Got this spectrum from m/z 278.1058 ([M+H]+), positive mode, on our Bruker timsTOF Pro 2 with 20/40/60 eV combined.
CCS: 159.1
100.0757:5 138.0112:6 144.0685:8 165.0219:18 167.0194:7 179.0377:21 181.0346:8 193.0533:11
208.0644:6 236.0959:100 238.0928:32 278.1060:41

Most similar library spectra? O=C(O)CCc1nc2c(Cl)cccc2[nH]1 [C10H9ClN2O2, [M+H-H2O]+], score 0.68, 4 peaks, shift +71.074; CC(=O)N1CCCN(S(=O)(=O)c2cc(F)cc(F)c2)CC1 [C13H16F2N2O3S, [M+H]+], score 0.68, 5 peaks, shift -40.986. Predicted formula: C14H16ClN3O. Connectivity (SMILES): CC(=O)N1CCCN(c2cc(Cl)ccc2C#N)CC1.
